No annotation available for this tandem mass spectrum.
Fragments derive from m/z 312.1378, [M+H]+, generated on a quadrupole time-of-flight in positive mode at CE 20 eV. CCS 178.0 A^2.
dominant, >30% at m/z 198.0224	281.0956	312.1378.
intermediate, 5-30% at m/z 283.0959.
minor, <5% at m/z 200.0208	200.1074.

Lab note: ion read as [M+H]+, so M = 312.1378 - 1.0073 = 311.1305 Da.
Mass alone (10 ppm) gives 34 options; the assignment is C14H21N3O3S, error +0.5 ppm, RDBE 6.
Working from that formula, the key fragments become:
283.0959 C12H17N3O3S+, loss of C2H5
281.0956 C13H17N2O3S+, loss of methylamine (CH5N)
200.1074 C13H14NO+, loss of CH8N2O2S
198.0224 C8H8NO3S+, loss of C6H14N2
These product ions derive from Cc1ccc(C(=O)N2CCCC(NC)C2)cc1S(N)(=O)=O, molecular formula C14H21N3O3S.
Stereoisomers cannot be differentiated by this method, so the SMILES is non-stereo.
